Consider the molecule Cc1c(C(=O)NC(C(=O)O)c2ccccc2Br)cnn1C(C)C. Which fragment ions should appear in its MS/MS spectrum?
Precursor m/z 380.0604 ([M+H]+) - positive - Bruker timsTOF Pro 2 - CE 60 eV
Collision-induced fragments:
>30%: 109.0400 / 134.0367 / 183.9765
5-30%: 77.0387 / 83.0603 / 156.9653 / 168.9648 / 181.9604
<5%: 78.0474 / 82.0289 / 126.0668 / 209.9552 / 233.9550 / 274.9815
Ion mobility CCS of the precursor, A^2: 185.0
